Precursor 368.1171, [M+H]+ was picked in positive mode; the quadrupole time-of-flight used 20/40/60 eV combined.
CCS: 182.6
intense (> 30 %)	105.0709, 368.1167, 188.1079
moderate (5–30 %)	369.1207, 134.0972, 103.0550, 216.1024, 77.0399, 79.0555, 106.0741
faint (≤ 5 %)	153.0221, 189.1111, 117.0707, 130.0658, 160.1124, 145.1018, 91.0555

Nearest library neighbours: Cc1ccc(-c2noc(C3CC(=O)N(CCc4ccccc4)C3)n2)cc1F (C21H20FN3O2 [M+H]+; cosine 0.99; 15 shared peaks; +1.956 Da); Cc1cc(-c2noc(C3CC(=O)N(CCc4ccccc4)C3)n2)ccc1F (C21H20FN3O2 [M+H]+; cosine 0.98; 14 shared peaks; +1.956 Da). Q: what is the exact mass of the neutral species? 367.1088. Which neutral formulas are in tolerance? C20H18ClN3O2 (+2.9 ppm), C13H12F3N9O (-5.1 ppm), C9H20ClF2N5O6 (+7.6 ppm); 107 CHNOPSFCl formulas within 10 ppm. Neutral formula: C20H18ClN3O2. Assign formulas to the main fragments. 188.1079 C12H14NO+, 153.0221 C7H6ClN2+, 134.0972 C9H12N+, 105.0709 C8H9+, 103.0550 C8H7+, 79.0555 C6H7+, 77.0399 C6H5+. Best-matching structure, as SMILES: O=C1CC(c2nc(-c3ccccc3Cl)no2)CN1CCc1ccccc1.
